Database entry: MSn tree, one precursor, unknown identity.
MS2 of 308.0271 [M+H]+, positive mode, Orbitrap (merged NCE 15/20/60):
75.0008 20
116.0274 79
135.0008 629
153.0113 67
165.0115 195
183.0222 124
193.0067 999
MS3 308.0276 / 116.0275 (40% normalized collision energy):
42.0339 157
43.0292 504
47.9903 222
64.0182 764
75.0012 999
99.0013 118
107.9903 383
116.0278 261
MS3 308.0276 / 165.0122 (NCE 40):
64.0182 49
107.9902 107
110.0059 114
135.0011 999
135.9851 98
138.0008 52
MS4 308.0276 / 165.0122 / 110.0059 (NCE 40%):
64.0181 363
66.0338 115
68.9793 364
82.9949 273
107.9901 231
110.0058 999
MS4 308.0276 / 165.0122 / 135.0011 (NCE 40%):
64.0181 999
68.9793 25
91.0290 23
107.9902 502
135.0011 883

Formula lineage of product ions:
C11H10N5O2S2+, minus C8H4N2O2S gives C3H6N3S+
C11H10N5O2S2+, minus C4H5N3OS gives C7H5N2OS+, minus C2HNO gives C5H4NS+
C11H10N5O2S2+, minus C4H5N3OS gives C7H5N2OS+, minus CH2O gives C6H3N2S+
1. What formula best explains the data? C11H9N5O2S2
2. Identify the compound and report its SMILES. Cc1nnc(NC(=O)Cn2cnc3sccc3c2=O)s1
